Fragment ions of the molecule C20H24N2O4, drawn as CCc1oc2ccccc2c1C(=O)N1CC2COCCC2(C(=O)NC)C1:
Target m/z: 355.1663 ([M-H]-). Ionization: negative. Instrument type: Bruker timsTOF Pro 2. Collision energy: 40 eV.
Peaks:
145.0658 = 100
268.1334 = 7
280.1360 = 6
126.0923 = 5
143.0493 = 5
280.1402 = 3
108.0806 = 2
154.0849 = 2
107.0381 = 2
188.0687 = 2
